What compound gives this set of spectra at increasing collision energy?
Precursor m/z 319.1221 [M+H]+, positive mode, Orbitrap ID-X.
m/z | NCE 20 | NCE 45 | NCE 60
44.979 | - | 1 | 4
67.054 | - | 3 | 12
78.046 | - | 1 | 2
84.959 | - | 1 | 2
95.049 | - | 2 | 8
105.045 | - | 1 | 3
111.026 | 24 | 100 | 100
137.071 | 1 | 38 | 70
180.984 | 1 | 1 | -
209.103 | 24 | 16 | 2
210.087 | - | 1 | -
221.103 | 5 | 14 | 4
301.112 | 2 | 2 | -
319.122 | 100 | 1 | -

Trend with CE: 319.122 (C15H19N4O2S+) dominant early, 111.026 (C6H7S+) dominant late.
FRAGMENTS: 221.103 C10H13N4O2+, 209.103 C9H13N4O2+, 111.026 C6H7S+
FORMULA: C15H18N4O2S
SMILES: O=C(NCCc1cccs1)c1cc(N2CCOCC2)ncn1
